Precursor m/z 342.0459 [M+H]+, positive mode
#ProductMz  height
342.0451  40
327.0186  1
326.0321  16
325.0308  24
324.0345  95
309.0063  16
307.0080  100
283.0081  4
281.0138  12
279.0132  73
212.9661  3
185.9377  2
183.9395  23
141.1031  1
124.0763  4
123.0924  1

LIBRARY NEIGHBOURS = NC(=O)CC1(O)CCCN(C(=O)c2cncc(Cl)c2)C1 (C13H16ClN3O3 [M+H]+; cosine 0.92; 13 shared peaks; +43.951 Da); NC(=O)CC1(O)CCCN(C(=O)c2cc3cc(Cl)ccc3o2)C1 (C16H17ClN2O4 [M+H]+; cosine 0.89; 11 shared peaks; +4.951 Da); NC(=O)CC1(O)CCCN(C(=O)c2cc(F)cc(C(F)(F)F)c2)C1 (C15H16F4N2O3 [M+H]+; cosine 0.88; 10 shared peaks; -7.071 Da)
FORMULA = C13H16BrN3O3
PRECURSOR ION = C13H17BrN3O3+
FRAGMENTS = 324.0345 C13H15BrN3O2+, 307.0080 C13H12BrN2O2+, 279.0132 C12H12BrN2O+, 212.9661 C7H6BrN2O+, 183.9395 C6H3BrNO+, 124.0763 C7H10NO+
NAME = 2-[1-(3-bromopyridine-4-carbonyl)-3-hydroxypiperidin-3-yl]acetamide
SMILES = NC(=O)CC1(O)CCCN(C(=O)c2ccncc2Br)C1
INSTRUMENT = Bruker timsTOF Pro 2
COLLISION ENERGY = 20 eV
CCS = 166.4
